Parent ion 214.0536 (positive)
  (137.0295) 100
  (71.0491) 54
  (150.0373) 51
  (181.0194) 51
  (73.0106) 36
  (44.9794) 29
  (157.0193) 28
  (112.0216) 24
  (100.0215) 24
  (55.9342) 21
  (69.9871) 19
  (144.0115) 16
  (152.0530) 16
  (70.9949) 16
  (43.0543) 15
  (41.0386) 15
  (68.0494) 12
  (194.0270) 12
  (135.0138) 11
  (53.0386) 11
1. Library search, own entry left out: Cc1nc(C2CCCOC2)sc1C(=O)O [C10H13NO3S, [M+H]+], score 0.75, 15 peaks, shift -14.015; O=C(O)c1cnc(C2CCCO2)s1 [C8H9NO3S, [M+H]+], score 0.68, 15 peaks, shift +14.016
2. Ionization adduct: [M+H]+
3. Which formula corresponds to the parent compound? C9H11NO3S
4. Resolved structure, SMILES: Cc1nc(C2CCCO2)sc1C(=O)O
5. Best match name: 4-methyl-2-(oxolan-2-yl)-1,3-thiazole-5-carboxylic acid
6. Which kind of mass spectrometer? Orbitrap ID-X
7. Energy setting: NCE 60
